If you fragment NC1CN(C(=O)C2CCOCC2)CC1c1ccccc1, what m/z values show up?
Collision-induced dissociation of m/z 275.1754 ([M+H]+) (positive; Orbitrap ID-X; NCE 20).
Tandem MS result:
mass/charge | 85.0647 | 146.0963 | 163.1228 | 275.1752
rel. int. | 7 | 24 | 26 | 100
